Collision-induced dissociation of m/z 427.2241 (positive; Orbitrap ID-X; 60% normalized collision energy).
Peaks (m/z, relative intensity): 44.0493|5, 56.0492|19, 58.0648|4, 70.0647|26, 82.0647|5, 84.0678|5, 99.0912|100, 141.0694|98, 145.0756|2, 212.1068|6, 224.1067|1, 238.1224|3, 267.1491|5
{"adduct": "[M+H]+", "formula": "C25H26N6O", "smiles": "C(=O)(Cc1cccc2ccccc12)N1CCN(Cc2nnnn2-c2ccc(C)cc2)CC1"}
